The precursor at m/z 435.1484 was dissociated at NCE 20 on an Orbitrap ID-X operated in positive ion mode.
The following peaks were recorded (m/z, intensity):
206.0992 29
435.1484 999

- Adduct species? [M+H]+
- Which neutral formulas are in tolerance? C23H22N4O3S (-0.3 ppm), C11H22F4N10S2 (+1.1 ppm), C14H31ClN4O5S2 (-3.0 ppm), C19H31Cl2F3OS (-3.1 ppm); 108 CHNOPSFCl formulas within 5 ppm
- Candidate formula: C23H22N4O3S
- Moieties: thioether, benzene ring, pyrimidine
- What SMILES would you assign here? CSc1nc(Oc2cc(C)cc(C(C)C)c2)cc(-n2[nH]c(=O)c3ccccc3c2=O)n1
